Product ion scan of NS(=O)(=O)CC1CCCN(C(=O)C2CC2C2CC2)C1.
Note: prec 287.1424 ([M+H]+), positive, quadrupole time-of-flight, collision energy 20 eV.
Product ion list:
79.055: 4
81.070: 32
98.097: 3
109.065: 23
162.059: 8
179.085: 100
205.065: 12
287.143: 66
